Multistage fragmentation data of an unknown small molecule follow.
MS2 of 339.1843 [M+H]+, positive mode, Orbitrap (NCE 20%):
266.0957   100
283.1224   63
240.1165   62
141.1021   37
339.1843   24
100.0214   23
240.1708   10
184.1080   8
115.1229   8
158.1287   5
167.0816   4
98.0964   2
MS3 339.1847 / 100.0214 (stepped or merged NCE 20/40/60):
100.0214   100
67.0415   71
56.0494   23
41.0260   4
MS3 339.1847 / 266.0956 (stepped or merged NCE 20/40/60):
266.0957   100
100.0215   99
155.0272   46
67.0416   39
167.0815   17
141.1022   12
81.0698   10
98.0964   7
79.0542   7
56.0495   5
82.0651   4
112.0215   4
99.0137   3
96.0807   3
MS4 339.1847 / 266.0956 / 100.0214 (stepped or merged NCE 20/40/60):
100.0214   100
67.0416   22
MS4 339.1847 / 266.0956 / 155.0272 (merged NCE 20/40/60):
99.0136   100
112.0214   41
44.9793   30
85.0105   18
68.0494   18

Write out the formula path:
C16H27N4O2S+, minus C12H21N3O2 gives C4H6NS+
C16H27N4O2S+, minus C4H11N gives C12H16N3O2S+, minus C8H10N2O2 gives C4H6NS+
C16H27N4O2S+, minus C4H11N gives C12H16N3O2S+, minus C6H9NO gives C6H7N2OS+
What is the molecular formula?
C16H26N4O2S
Inferred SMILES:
CC(C)(C)NC(=O)N1CCC(CNC(=O)Nc2cccs2)CC1
